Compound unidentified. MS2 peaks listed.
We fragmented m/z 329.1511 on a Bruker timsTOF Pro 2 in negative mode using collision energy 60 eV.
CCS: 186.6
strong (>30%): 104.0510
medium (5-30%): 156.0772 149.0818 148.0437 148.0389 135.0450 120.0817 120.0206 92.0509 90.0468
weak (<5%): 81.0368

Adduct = [M-H]-
Formula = C18H22N2O4
Groups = ester; amide; methoxy; benzene ring
Smiles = COC(=O)c1ccc(CNC(=O)CC(C)c2c(C)noc2C)cc1
